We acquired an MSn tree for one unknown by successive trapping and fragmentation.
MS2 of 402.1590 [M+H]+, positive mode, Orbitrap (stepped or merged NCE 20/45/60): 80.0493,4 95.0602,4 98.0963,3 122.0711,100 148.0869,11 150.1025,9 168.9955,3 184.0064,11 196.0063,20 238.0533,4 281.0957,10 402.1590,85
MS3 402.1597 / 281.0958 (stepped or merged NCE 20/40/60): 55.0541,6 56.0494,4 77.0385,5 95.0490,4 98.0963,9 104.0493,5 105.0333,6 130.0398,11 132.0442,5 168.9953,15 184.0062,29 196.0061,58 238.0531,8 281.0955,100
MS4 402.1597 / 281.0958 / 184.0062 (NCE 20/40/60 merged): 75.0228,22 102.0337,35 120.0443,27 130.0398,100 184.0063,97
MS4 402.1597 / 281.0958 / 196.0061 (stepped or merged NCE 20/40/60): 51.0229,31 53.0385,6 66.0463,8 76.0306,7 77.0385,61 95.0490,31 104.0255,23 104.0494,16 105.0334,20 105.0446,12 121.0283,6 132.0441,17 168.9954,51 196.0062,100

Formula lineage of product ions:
C19H24N5O3S+, minus C6H7N3 gives C13H17N2O3S+, minus C6H11N gives C7H6NO3S+
C19H24N5O3S+, minus C6H7N3 gives C13H17N2O3S+, minus C5H11N gives C8H6NO3S+
1. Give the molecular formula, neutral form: C19H23N5O3S
2. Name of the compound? Ipsapirone
3. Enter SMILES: O=C1c2ccccc2S(=O)(=O)N1CCCCN1CCN(c2ncccn2)CC1
